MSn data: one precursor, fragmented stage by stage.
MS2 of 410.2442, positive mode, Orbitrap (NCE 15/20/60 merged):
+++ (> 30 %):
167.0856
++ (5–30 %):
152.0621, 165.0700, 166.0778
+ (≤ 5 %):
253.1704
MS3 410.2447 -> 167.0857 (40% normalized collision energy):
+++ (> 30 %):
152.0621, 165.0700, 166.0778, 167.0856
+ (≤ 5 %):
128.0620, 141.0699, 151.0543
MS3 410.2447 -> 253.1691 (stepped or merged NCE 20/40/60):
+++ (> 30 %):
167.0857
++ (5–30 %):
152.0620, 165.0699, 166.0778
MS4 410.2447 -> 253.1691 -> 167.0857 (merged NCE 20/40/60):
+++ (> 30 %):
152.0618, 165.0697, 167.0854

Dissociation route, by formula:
C24H32N3O3+ -(C11H21N3O3)-> C13H11+
C24H32N3O3+ -(C7H11NO3)-> C17H21N2+ -(C4H10N2)-> C13H11+
Question: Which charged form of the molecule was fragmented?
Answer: [M+H]+
Question: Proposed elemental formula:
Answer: C24H31N3O3
Question: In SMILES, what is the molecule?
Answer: CCC(C)C(NC(=O)N1CCN(C(c2ccccc2)c2ccccc2)CC1)C(=O)O
